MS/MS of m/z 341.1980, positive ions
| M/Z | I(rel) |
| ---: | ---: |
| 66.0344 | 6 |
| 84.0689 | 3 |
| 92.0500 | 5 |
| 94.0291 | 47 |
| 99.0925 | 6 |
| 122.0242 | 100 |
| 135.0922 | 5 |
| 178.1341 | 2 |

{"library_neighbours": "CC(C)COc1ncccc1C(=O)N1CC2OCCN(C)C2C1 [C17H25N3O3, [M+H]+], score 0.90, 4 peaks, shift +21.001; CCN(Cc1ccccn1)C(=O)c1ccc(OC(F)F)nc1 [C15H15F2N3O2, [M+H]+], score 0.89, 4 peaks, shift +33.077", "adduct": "[M+H]+", "formula": "C19H24N4O2", "fragments": "135.0922 C8H11N2+, 122.0242 C6H4NO2+, 99.0925 C5H11N2+, 94.0291 C5H4NO+, 66.0344 C4H4N+", "smiles": "CC(C)Oc1ccc(C(=O)N2CCN(Cc3ccccn3)CC2)cn1", "instrument": "Bruker timsTOF Pro 2", "collision_energy": "60 eV", "ccs": "192.2"}
